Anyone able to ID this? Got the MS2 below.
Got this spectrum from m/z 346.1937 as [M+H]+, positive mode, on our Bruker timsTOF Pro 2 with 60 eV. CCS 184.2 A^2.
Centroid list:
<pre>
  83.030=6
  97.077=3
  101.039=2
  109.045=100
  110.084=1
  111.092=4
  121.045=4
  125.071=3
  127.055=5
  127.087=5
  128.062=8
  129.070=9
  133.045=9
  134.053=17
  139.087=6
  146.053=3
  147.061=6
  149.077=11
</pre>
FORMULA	C19H24FN3O2
SMILES	Cc1nn(C)c(C)c1OCC(=O)N(C)C(c1ccc(F)cc1)C1CC1
